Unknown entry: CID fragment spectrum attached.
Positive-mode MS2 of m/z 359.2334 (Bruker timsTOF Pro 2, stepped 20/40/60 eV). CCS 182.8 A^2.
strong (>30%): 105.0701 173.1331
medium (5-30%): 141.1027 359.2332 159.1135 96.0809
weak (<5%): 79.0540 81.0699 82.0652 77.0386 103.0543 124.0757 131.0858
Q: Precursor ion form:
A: [M+H]+
Q: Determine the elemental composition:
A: C21H30N2O3
Q: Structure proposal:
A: Cc1ccccc1C1(C(=O)N2CCCC(O)(CC(N)=O)C2)CCCCC1
